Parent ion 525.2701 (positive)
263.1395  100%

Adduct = [2M+H]+
Formula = C14H18N2O3
Fragments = 263.1395 C14H19N2O3+
Instrument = Bruker timsTOF Pro 2
Collision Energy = 20 eV
Ccs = 229.8
